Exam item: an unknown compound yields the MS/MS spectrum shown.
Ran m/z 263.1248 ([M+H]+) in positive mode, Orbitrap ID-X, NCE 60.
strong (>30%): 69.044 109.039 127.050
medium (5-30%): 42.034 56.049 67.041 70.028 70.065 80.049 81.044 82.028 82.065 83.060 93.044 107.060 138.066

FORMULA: C11H14N6O2
SMILES: COc1ccnc(N2CC(O)(c3cnnn3C)C2)n1
